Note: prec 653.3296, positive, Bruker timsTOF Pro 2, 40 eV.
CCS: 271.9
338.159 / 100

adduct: [2M+Na]+
formula: C16H21N5O2
fragments: 338.159 C16H21N5NaO2+
